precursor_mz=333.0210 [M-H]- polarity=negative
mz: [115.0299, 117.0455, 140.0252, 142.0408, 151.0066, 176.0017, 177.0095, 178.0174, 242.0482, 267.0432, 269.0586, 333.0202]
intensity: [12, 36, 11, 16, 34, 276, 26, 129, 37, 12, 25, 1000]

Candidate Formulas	C12H4F6N4O (-2.0 ppm), C12H15O7PS (+2.0 ppm), C14H11ClN4O2S (-2.5 ppm), C7H7F5N6O2S (+3.4 ppm); 56 CHNOPSFCl formulas within 5 ppm
Formula	C14H11ClN4O2S
Class	Benzene and substituted derivatives / Benzenesulfonamides
Groups	aniline nitrogen; sulfonamide; benzene ring; aryl chloride
Smiles	c1(NS(=O)(=O)c2ccc(N)cc2)cnc2c(Cl)cccc2n1
Name	Chlorsulfaquinoxaline
Instrument	Orbitrap ID-X
Collision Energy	stepped or merged NCE 20/45/60
